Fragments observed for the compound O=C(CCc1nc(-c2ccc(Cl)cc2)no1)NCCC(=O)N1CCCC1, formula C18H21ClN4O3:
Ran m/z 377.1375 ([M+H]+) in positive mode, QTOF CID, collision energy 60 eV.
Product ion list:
# peak_mz, int [%], annotation
72.0824, 30, C4H10N+
98.0613, 48, C5H8NO+
98.0980, 8, C6H12N+
100.0403, 6, C4H6NO2+
111.0007, 25, C6H4Cl+
114.0926, 8, C6H12NO+
126.0923, 100, C7H12NO+
128.0266, 6, 
153.0221, 66, C7H6ClN2+
162.0108, 6, 
164.0269, 43, 
165.0223, 5, C8H6ClN2+
172.0635, 6, 
179.0377, 5, C9H8ClN2+
190.0061, 9, C10H5ClNO+
207.0327, 45, C10H8ClN2O+
CCS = 182.2
